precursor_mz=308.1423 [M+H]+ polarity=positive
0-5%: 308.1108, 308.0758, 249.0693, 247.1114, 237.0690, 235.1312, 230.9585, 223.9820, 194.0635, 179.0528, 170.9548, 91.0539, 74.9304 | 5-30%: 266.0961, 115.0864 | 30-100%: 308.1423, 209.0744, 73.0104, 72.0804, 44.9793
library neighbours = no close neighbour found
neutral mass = 307.1354
candidate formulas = C14H23ClFNO3 (-0.1 ppm), C15H21N3O2S (-1.4 ppm), C7H20ClF2N7O2 (+4.9 ppm); 15 CHNOPSFCl formulas within 5 ppm
formula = C15H21N3O2S
neutral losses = C3H6 (propene) to 266.0961
groups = ester, tertiary amine, aniline nitrogen, benzene ring
smiles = CCCN1CNC(=S)N(c2ccc(C(=O)OCC)cc2)C1
instrument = Orbitrap ID-X, MSn scans merged into one pseudo-MS2
collision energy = stepped or merged NCE 20/30/40/60
